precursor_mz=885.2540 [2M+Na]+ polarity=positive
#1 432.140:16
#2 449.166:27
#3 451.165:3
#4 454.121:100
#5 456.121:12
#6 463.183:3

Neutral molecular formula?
C21H22FN3O4S
What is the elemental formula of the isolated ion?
C42H44F2N6NaO8S2+
Which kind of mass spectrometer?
Bruker timsTOF Pro 2
CE:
20 eV
Collision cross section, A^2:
284.6
